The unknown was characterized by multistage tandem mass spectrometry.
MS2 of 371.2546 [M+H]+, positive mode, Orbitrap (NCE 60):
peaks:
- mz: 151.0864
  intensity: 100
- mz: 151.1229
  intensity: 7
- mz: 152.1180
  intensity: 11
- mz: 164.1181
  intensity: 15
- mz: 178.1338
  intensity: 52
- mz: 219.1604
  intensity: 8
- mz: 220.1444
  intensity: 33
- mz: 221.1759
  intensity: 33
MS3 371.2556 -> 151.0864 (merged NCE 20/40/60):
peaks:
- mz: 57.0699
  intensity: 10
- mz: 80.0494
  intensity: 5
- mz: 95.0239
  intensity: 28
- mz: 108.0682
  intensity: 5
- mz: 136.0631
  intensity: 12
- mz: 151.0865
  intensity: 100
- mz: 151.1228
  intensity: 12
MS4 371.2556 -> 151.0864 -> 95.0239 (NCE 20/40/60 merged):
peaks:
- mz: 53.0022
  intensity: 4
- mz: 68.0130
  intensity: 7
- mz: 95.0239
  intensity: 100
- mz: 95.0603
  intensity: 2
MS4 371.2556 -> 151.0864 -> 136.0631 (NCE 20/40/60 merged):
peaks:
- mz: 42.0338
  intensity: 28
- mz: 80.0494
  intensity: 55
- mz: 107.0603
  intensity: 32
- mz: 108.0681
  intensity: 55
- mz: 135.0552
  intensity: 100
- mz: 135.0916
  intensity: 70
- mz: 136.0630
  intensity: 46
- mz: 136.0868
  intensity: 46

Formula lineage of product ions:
C20H31N6O+ -(C12H20N4)-> C8H11N2O+ -(C4H8)-> C4H3N2O+
C20H31N6O+ -(C12H20N4)-> C8H11N2O+ -(CH3)-> C7H8N2O+
1. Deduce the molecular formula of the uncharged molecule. C20H30N6O
2. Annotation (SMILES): Cc1cc(N2CCN(C(=O)c3cn[nH]c3C(C)(C)C)CC2)nc(C(C)C)n1
3. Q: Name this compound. 4-[4-(3-tert-butyl-1H-pyrazole-4-carbonyl)piperazin-1-yl]-6-methyl-2-(propan-2-yl)pyrimidine
